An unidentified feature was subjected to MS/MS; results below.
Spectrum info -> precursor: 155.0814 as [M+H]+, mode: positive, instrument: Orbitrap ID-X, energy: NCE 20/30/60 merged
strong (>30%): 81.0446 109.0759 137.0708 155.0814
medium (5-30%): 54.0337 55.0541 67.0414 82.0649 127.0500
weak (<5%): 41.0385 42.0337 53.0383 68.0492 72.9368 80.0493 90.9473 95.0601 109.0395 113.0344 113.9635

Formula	C7H10N2O2
Smiles	CC(Cc1cnc[nH]1)C(=O)O
Name	3-(1H-imidazol-4-yl)-2-methylpropanoic acid
